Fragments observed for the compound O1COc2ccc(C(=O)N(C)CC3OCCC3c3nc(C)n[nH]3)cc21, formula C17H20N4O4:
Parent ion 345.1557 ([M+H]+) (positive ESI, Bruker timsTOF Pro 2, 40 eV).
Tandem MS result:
(121.029 11)|(136.087 5)|(149.024 100)|(166.098 5)
CCS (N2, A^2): 183.1
